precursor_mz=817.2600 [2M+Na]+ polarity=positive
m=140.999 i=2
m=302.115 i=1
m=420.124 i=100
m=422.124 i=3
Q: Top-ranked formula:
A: C22H23NO4S
Q: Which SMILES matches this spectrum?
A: Cc1ccc2oc(C(=O)N(Cc3ccccc3)C3CCS(=O)(=O)C3)c(C)c2c1
Q: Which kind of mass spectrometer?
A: Bruker timsTOF Pro 2
Q: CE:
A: 60 eV
Q: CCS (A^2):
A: 279.4
